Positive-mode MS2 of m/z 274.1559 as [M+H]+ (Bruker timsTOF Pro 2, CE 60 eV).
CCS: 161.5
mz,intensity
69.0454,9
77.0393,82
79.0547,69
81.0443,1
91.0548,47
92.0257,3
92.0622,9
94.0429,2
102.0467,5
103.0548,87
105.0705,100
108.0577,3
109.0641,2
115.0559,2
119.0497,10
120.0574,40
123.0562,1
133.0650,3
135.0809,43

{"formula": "C15H19N3O2", "smiles": "COc1ccc(CCNC(=O)CCn2cccn2)cc1"}
